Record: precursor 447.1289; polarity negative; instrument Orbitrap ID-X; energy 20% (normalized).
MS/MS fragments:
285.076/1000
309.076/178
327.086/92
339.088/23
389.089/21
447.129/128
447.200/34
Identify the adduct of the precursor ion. [M-H]-. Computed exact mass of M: 448.1369. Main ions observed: 327.086 C18H15O6-, 309.076 C18H13O5-, 285.076 C16H13O5-. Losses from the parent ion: C6H10O5 (an anhydrohexose) to 285.076. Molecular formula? C22H24O10. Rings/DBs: 11. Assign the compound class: Flavonoid glycosides. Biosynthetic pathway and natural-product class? Shikimates and Phenylpropanoids; Flavonoids. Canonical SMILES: O1c2cc(OC3OC(CO)C(O)C(O)C3O)cc(O)c2C(=O)CC1c1ccc(OC)cc1. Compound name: Isosakuranin.
